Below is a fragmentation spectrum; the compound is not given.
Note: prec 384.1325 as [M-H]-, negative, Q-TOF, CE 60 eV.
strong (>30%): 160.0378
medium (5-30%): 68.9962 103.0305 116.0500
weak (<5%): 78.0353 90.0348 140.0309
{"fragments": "160.0378 C7H5F3N-; 116.0500 C8H6N-; 68.9962 CF3-", "formula": "C21H18F3N3O", "smiles": "Cc1ccc(C(NC(=O)c2ccc(C(F)(F)F)nc2C)c2ccccn2)cc1", "name": "2-methyl-N-[(4-methylphenyl)(pyridin-2-yl)methyl]-6-(trifluoromethyl)pyridine-3-carboxamide"}
